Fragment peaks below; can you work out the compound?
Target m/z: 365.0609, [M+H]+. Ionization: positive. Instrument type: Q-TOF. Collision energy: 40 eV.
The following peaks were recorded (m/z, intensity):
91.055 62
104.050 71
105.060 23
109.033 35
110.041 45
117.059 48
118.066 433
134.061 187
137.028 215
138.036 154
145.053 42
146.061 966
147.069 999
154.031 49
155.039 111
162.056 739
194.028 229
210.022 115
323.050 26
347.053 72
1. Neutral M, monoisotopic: 364.0529
2. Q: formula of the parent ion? C16H14FN2O5S+
3. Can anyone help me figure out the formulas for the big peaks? 347.053 C16H12FN2O4S+, 210.022 C9H8NO3S+, 154.031 C7H8NOS+, 138.036 C7H8NS+, 118.066 C8H8N+
4. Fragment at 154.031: C7H8NOS+
5. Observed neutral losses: H2O (water) to 347.053
6. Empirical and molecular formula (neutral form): C16H13FN2O5S
7. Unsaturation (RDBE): 11
8. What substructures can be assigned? carboxylic acid; lactam; aniline nitrogen; sulfonamide; benzene ring; aryl fluoride
9. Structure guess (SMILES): c1(NS(=O)(=O)c2ccc3c(c2)CCC(=O)N3)cc(C(=O)O)ccc1F
